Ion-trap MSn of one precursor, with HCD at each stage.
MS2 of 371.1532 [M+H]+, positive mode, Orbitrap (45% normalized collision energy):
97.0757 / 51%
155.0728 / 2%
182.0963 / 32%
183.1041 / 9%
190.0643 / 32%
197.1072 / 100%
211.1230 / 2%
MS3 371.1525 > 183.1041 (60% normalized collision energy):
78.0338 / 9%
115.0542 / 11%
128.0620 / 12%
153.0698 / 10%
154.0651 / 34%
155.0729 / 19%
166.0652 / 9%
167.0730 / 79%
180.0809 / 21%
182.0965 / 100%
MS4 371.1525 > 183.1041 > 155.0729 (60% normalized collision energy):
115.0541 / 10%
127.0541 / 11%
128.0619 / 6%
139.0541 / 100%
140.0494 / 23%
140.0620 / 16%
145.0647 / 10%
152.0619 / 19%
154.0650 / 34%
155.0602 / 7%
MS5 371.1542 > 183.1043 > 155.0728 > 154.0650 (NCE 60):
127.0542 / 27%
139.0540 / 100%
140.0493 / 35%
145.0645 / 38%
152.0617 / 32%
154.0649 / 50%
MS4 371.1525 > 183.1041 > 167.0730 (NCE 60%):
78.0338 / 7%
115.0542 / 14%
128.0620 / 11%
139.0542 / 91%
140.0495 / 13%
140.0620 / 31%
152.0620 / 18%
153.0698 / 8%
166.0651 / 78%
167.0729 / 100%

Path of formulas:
C19H23N4O2S+ -(C6H10N3O2S)-> C13H13N+ -(C2H4)-> C11H9N+ -(H)-> C11H8N+
C19H23N4O2S+ -(C6H10N3O2S)-> C13H13N+ -(CH4)-> C12H9N+
{"formula": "C19H22N4O2S", "smiles": "c1(S(=O)(=O)N(C)C(C)c2cccc(-c3ccncc3)c2)c(C)cnn1C"}
